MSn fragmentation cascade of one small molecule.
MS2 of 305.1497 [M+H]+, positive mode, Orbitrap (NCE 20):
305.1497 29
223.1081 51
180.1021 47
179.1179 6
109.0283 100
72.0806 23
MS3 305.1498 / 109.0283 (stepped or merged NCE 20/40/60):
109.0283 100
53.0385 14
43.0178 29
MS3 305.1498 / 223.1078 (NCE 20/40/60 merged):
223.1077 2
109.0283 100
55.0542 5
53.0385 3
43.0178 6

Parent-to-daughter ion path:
C16H21N2O4+, minus C10H16N2O2 gives C6H5O2+
C16H21N2O4+, minus C5H6O gives C11H15N2O3+
{"formula": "C16H20N2O4", "smiles": "Cc1occc1C(=O)NCCCCNC(=O)c1ccoc1C"}
